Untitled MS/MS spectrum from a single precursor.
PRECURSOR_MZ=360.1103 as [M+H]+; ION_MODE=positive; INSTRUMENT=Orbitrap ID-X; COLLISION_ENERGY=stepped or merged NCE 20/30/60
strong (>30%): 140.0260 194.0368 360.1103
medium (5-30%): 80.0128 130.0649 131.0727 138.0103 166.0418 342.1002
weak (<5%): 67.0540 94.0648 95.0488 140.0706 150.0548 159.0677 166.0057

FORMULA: C18H18ClN3O3
SMILES: O=C(NC1CCN(c2ccccc2Cl)C1=O)c1onc2c1CCCC2
